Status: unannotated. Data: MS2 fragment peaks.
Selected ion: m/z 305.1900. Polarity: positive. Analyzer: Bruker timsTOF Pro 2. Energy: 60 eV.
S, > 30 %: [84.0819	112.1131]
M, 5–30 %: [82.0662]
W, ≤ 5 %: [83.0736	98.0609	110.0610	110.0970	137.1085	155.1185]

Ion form [M+H]+; neutral M computed as 305.1900 - 1.0073 = 304.1827.
Mass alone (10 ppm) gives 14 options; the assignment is C14H28N2O3S, error +2.2 ppm, RDBE 2.
Going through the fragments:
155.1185 C8H15N2O+, loss of C6H14O2S
112.1131 C7H14N+, loss of C7H15NO3S
84.0819 C5H10N+, loss of C9H19NO3S; tetrahydropyridinium (piperidine type)
82.0662 C5H8N+, loss of C9H21NO3S
Bond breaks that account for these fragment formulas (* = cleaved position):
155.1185 *NC(=O)C1CCCCN1CC
112.1131 *C1CCCCN1CC
82.0662 *C1CCCCN1*
So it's CCN1CCCCC1C(=O)NCCS(=O)(=O)C(C)(C)C, which fits C14H28N2O3S.
